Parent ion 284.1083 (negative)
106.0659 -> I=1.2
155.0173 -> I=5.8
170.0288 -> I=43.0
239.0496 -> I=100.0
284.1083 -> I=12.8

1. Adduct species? [M-H]-
2. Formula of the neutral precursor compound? C12H19N3O3S
3. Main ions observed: 239.0496 C10H11N2O3S-, 170.0288 C7H8NO2S-, 155.0173 C7H7O2S-
4. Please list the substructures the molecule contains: sulfonamide, urea, benzene ring
5. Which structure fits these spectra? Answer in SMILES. Cc1ccccc1S(=O)(=O)NCCNC(=O)N(C)C
6. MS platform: Bruker timsTOF Pro 2
7. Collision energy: 20 eV
8. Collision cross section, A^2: 170.0
